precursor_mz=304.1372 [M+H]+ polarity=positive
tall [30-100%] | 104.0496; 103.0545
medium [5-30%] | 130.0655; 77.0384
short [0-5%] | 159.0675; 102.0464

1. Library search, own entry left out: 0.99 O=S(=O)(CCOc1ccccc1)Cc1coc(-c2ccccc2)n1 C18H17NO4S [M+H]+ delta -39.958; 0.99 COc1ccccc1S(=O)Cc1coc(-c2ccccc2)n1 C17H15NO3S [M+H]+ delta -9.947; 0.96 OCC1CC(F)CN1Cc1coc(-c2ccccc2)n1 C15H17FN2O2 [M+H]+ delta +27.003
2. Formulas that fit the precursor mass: C17H21NO2S (+2.1 ppm), C14H19F2NO4 (+5.6 ppm), C12H21F4NOS (+6.4 ppm); 33 CHNOPSFCl formulas within 10 ppm
3. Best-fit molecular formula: C17H21NO2S
4. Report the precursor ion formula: C17H22NO2S+
5. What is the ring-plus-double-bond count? 8
6. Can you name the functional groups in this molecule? benzene ring
7. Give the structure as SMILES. O=S(Cc1coc(-c2ccccc2)n1)CC1CCCCC1
8. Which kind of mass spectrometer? Bruker timsTOF Pro 2
9. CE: 60 eV
10. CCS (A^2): 174.4
